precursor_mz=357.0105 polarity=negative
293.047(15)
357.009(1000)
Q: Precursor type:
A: [M-H]-
Q: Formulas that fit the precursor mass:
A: C17H11ClN2O3S (-0.3 ppm), C15H13ClFO5P (+1.3 ppm), C25H7ClO (-2.1 ppm), C11H12ClN6O2PS (+2.6 ppm), C14H12ClFN2O4S (-3.5 ppm); 82 CHNOPSFCl formulas within 5 ppm
Q: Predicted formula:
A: C17H11ClN2O3S
Q: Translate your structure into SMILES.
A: c1(Cl)ccccc1NS(=O)(=O)c1cc2c3c(cccc3c1)NC2=O
Q: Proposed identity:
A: N-(2-chlorophenyl)-2-oxo-1,2-dihydrobenzo[cd]indole-4-sulfonamide
Q: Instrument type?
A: Orbitrap ID-X
Q: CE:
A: NCE 20%
